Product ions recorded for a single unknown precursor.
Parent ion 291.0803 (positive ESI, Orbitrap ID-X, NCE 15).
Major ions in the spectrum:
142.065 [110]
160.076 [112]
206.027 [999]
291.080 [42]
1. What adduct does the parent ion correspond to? [M+H]+
2. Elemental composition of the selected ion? C14H15N2O3S+
3. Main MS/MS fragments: 206.027 C10H8NO2S+; 142.065 C10H8N+
4. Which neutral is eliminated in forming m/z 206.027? C4H7NO
5. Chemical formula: C14H14N2O3S
6. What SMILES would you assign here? O=C(NS(=O)(=O)Cc1cccc2cccnc12)C1CC1
